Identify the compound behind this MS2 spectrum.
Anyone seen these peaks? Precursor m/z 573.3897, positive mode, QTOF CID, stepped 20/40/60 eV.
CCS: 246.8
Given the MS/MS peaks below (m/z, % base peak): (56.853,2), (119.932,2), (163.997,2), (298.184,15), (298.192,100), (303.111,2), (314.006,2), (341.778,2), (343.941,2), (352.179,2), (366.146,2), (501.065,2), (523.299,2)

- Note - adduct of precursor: [2M+Na]+
- Molecular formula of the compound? C16H25N3O
- Proposed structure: CC1CCCN(Cc2ccccc2CNC(=O)CN)C1
